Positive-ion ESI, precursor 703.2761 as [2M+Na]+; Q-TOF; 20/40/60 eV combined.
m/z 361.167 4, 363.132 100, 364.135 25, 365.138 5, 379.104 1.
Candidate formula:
C19H20N2O4
Composition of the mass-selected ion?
C38H40N4NaO8+
Fragment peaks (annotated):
363.132 C19H20N2NaO4+
